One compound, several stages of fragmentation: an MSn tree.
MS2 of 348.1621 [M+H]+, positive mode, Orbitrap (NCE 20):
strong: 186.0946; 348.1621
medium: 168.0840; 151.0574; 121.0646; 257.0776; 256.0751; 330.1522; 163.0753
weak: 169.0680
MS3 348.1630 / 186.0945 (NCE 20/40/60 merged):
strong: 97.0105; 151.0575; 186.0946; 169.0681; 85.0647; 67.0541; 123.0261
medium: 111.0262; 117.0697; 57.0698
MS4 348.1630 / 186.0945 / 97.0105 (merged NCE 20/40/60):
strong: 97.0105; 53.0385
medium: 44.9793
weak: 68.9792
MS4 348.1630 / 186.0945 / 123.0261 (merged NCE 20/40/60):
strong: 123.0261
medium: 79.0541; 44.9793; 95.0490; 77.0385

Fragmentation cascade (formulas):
C19H26NO3S+, minus C10H10O2 gives C9H16NOS+, minus C4H11NO gives C5H5S+
C19H26NO3S+, minus C10H10O2 gives C9H16NOS+, minus C2H9NO gives C7H7S+
{"formula": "C19H25NO3S", "smiles": "COc1ccc(CCC(=O)NCCC(CCO)c2cccs2)cc1"}
